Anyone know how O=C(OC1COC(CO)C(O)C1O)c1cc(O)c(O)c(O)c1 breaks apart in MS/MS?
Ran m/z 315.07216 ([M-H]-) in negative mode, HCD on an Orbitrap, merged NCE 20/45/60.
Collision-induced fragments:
strong (>30%): 124.01656 [C6H4O3-] 315.07076
medium (5-30%): 101.02440 [C4H5O3-] 107.01371 [C6H3O2-] 123.00884 [C6H3O3-] 125.02443 [C6H5O3-] 151.00395 [C7H3O4-] 168.00662 [C7H4O5-] 169.01442 [C7H5O5-]
weak (<5%): 59.01363 [C2H3O2-] 71.01367 [C3H3O2-] 140.01159 [C6H4O4-] 163.06144 [C6H11O5-]
